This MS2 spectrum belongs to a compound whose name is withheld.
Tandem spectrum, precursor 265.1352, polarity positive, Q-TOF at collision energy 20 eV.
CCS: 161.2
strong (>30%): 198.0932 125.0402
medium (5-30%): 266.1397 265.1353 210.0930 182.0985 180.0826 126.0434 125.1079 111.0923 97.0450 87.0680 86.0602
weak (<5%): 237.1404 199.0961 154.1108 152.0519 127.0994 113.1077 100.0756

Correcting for [M+H]+, the parent compound comes out at 265.1352 - 1.0073 = 264.1279 Da.
How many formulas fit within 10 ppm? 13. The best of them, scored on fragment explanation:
C14H17FN2O2 +2.0 ppm, 96%
C9H18ClFN6 +5.2 ppm, 83%
C7H14F2N8O +7.8 ppm, 75%
Checked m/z 154.1108 again - fits C8H14N2O+ under C14H17FN2O2, nothing fits under C9H18ClFN6.
C14H17FN2O2 (+2.0 ppm, RDBE 7) gives the best fit to the product ions.
Going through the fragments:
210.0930 C11H13FNO2+, loss of C3H5N
198.0932 C10H13FNO2+, loss of C4H5N
182.0985 C10H13FNO+, loss of C4H5NO
180.0826 C10H11FNO+, loss of C4H7NO
125.1079 C7H13N2+, loss of C7H5FO2
125.0402 C7H6FO+, loss of C7H12N2O
111.0923 C6H11N2+, loss of C8H7FO2
97.0450 C6H6F+, loss of C8H12N2O2
86.0602 C4H8NO+, loss of C10H10FNO
Fragment-to-structure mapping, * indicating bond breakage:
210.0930 *CN(CC)C(=O)COc1ccc(F)cc1
198.0932 *N(CC)C(=O)COc1ccc(F)cc1
125.0402 *COc1ccc(F)cc1
111.0923 *N(CC)CC(C)C#N
Compound: N-(2-cyano-2-methylethyl)-N-ethyl-2-(4-fluorophenoxy)acetamide. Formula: C14H17FN2O2. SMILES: c1cc(OCC(=O)N(CC)CC(C)C#N)ccc1F.
Be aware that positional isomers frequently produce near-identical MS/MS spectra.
